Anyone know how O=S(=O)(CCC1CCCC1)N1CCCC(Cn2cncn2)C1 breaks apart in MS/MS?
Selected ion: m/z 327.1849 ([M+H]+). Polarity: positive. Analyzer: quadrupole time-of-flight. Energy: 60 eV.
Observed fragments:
|Mass|relative abundance|Ion|
|:-:|:-:|:-:|
|68.0502|0.08|C4H6N+|
|69.0572|0.07|C4H7N+|
|69.0713|0.16|C5H9+|
|70.0408|0.36|C2H4N3+|
|70.0657|0.20|C4H8N+|
|80.0478|0.03||
|81.0698|0.09|C6H9+|
|82.0660|0.41|C5H8N+|
|84.0814|0.08|C5H10N+|
|95.0732|0.04|C6H9N+|
|95.0850|0.10|C7H11+|
|96.0810|0.51|C6H10N+|
|97.0888|0.31|C6H11N+|
|98.0968|1.00|C6H12N+|
|122.0714|0.04|C6H8N3+|
|162.0573|0.05|C6H12NO2S+|
CCS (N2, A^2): 182.2
